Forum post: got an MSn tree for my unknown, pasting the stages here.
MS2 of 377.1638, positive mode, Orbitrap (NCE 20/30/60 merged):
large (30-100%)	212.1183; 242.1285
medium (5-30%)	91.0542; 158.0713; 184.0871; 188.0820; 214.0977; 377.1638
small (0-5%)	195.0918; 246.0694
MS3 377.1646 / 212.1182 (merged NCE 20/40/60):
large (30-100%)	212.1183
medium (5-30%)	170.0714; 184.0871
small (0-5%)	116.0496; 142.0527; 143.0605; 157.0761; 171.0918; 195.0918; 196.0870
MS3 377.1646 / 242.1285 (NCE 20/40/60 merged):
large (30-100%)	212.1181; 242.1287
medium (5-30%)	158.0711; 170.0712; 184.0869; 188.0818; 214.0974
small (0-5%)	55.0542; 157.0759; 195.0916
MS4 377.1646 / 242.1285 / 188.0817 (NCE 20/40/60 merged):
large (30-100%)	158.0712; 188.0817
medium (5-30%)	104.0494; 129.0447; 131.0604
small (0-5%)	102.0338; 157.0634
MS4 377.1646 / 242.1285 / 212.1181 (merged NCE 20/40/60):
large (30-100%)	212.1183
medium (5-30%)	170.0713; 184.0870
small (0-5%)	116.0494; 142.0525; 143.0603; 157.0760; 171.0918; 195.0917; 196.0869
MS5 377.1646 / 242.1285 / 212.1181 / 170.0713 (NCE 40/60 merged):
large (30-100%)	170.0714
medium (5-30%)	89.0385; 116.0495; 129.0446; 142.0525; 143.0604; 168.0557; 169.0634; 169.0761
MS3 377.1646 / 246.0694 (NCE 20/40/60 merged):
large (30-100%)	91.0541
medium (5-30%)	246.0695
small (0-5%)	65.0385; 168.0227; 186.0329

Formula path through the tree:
C18H25N4O3S+, minus C5H11NO3S gives C13H14N3+
C18H25N4O3S+, minus C4H9NO2S gives C14H16N3O+, minus C4H6 gives C10H10N3O+
C18H25N4O3S+, minus C4H9NO2S gives C14H16N3O+, minus CH2O gives C13H14N3+, minus C3H6 gives C10H8N3+
Adduct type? [M+H]+. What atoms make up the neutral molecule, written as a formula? C18H24N4O3S. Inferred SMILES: CN(C1CCCN(c2nc3c(cc2C#N)COCC3)C1)S(=O)(=O)C1CC1.
